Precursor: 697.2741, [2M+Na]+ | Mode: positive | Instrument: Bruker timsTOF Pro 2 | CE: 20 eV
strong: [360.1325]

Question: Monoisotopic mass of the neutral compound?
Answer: 337.1426
Question: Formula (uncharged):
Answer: C19H19N3O3
Question: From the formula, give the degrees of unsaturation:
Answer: 12
